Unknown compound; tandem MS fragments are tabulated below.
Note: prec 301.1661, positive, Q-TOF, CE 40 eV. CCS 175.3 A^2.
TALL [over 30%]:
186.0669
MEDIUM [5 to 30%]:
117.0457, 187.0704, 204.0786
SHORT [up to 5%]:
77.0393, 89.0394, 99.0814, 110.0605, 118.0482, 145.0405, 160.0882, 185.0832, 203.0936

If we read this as [M+H]+, the neutral should be 301.1661 - 1.0073 = 300.1588 Da.
Accurate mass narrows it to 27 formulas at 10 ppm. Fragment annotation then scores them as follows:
C16H20N4O2 +0.7 ppm, 95%
C9H20N10S -1.6 ppm, 91%
C13H21FN4O3 -3.1 ppm, 95%
C14H25N2O3P -4.8 ppm, 95%
C9H17FN10O +5.8 ppm, 92%
Coverage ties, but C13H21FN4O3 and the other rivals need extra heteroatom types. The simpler C16H20N4O2 is right (+0.7 ppm; RDBE 9).
Going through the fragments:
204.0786 C10H10N3O2+, loss of C6H11N
186.0669 C10H8N3O+, loss of C6H13NO
185.0832 C10H9N4+, loss of C6H12O2
Q: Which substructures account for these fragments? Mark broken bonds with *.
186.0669 *C(=O)c1nc(C)n(-c2ccccc2)n1
ID: COCC1(NC(=O)c2nc(C)n(-c3ccccc3)n2)CCC1  FORMULA: C16H20N4O2
